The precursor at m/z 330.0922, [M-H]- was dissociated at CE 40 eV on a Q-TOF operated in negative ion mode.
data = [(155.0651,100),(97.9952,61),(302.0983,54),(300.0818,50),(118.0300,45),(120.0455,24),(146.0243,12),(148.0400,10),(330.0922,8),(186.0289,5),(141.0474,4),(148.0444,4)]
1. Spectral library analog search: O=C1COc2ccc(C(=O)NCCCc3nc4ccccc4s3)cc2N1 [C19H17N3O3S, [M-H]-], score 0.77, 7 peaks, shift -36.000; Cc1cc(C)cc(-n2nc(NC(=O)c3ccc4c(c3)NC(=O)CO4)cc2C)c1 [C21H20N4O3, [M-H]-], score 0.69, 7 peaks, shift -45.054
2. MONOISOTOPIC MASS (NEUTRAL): 331.0991
3. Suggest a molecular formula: C16H17N3O3S
4. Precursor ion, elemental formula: C16H16N3O3S-
5. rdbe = 10
6. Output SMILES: c1ccc(C(=O)Nc2nc(C(C)(C)C)cs2)c2c1NC(=O)CO2
